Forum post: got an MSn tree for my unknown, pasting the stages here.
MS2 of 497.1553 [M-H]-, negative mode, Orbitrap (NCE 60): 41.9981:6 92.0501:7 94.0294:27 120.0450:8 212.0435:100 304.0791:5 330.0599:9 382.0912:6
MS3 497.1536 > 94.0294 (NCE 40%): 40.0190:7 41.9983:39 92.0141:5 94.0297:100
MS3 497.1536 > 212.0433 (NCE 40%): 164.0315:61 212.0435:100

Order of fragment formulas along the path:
C24H20F3N6O3- -(C19H16F3N5O2)-> C5H4NO-
C24H20F3N6O3- -(C15H15N3O3)-> C9H5F3N3-
1. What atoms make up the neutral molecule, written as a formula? C24H21F3N6O3
2. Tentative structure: CCOCCn1cc(C(=O)Nc2ccc(-n3nc(-c4cccnc4)cc3C(F)(F)F)cn2)ccc1=O
